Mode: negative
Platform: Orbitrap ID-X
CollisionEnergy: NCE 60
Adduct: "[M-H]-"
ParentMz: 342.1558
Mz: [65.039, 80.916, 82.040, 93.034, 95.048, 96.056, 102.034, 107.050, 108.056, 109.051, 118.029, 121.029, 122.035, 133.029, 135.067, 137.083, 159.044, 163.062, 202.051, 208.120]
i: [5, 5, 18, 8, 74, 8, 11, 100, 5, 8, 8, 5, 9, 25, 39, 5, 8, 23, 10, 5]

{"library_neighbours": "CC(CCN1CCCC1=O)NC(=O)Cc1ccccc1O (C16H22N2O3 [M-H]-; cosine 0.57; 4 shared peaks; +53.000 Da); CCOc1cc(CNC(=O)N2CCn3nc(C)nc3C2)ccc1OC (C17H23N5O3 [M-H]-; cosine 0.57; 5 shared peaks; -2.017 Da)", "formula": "C17H21N5O3", "fragments": "135.067 C6H7N4-, 107.050 C7H7O-, 95.048 C4H5N3-", "smiles": "Cc1nnc2n1CC(C(=O)N(C)C)N(C(=O)Cc1cccc(O)c1)C2"}
